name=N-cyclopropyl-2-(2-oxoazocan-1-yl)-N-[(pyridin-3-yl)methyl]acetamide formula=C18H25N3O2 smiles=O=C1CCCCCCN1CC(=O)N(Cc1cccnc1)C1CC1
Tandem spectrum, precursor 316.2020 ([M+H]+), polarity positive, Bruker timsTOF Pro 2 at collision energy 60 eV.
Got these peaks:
peak,m/z,Int. %,label
1,140.107,26,C8H14NO+
2,122.096,2,C8H12N+
3,112.112,100,C7H14N+
4,99.081,5,C6H11O+
5,96.081,39,C6H10N+
6,95.086,7,C7H11+
7,94.066,5,C6H8N+
8,93.070,3,C7H9+
9,92.050,3,C6H6N+
10,91.055,3,C7H7+
11,84.080,7,C5H10N+
12,83.086,9,C6H11+
13,81.070,15,C6H9+
14,81.058,3,C5H7N+
15,80.049,4,C5H6N+
16,79.054,7,C6H7+
17,77.038,3,C6H5+
18,70.065,11,C4H8N+
19,68.049,4,C4H6N+
20,67.054,3,C5H7+
